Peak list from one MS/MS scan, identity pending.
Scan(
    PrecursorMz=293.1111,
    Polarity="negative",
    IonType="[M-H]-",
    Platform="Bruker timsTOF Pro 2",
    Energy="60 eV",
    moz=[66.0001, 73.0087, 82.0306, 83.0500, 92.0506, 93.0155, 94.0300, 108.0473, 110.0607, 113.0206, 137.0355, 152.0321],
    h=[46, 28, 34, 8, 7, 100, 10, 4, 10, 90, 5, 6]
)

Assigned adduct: [M-H]-. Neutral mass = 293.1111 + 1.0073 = 294.1184 Da.
Formula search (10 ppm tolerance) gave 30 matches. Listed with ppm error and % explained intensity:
C15H16F2N2O2 +1.3 ppm, 100%
C12H17F3N2O3 -2.6 ppm, 90%
C10H17ClF2N6 +4.2 ppm, 79%
C8H13F3N8O +6.6 ppm, 85%
Taking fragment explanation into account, C15H16F2N2O2 ranks highest (+1.3 ppm; RDBE 8).
Explained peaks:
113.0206 C6H3F2-, loss of C9H12N2O2
110.0607 C6H8NO-, loss of C9H7F2NO
94.0300 C5H4NO-, loss of C10H11F2NO
92.0506 C6H6N-, loss of C9H9F2NO2
73.0087 C6H-, loss of C9H14F2N2O2
Annotated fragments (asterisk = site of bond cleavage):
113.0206 *c1ccc(F)c(F)c1
110.0607 *c1c(CC)noc1C
We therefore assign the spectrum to CCc1noc(C)c1C(=O)NC(C)c1ccc(F)c(F)c1, a compound of formula C15H16F2N2O2.
The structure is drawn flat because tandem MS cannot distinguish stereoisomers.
